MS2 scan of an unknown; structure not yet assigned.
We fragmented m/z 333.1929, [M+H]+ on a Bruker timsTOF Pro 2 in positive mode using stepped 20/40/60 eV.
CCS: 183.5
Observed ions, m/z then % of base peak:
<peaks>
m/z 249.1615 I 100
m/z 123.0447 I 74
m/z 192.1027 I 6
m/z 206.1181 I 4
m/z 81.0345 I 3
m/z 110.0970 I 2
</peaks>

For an [M+H]+ ion, the uncharged species has mass 333.1929 - 1.0073 = 332.1856 Da.
At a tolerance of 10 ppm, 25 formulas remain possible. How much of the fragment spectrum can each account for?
C10H24N10OS +0.3 ppm, 100%
C17H24N4O3 +2.4 ppm, 100%
C12H25ClN8O +4.9 ppm, 100%
C11H25N8O2P +5.5 ppm, 100%
Tied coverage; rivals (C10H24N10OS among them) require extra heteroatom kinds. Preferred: C17H24N4O3, +2.4 ppm, RDBE 8.
Main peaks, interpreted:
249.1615 C14H21N2O2+, loss of C3H4N2O
206.1181 C12H16NO2+, loss of C5H9N3O
192.1027 C11H14NO2+, loss of C6H11N3O
123.0447 C7H7O2+, loss of C10H18N4O
81.0345 C5H5O+, loss of C12H20N4O2
Suggested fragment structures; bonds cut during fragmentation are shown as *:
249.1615 *C(C)N1CCC(NC(=O)c2cc(C)oc2C)CC1
206.1181 *CCC(CC*)NC(=O)c1cc(C)oc1C
123.0447 *C(=O)c1cc(C)oc1C
Structure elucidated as Cc1cc(C(=O)NC2CCN(C(C)c3nnc(C)o3)CC2)c(C)o1; its formula is C17H24N4O3.
